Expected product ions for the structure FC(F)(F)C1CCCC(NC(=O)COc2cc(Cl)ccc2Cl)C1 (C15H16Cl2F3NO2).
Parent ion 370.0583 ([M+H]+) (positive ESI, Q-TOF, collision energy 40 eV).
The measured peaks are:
Intense, 30-100% | 174.9717 [C7H5Cl2O+]
Moderate, 5-30% | 110.9999 [C6H4Cl+] / 111.0609 [C7H8F+] / 131.0672 [C7H9F2+] / 146.9770
CCS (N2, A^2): 183.0
